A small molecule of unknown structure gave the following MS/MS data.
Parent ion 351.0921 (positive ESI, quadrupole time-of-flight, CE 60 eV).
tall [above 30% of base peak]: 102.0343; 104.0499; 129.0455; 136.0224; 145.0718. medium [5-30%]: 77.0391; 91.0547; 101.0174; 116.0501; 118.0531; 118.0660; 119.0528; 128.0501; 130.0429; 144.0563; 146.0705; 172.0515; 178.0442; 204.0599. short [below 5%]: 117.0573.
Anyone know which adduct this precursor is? [M+H]+. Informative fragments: 77.0391 = phenyl. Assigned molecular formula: C18H14N4O2S. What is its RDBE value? 14. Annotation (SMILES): CC(Oc1ccc(C#N)cc1)C(=O)Nc1nc(-c2ccccc2)ns1.
